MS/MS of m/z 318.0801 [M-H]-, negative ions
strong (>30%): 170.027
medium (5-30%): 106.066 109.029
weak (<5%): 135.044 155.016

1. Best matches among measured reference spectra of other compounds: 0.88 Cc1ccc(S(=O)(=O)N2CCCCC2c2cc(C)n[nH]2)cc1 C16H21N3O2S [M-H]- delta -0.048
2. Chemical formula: C16H17NO4S
3. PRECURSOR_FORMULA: C16H16NO4S-
4. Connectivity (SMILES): Cc1ccc(S(=O)(=O)NCC2COc3ccccc3O2)cc1
5. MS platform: Orbitrap ID-X
6. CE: NCE 45
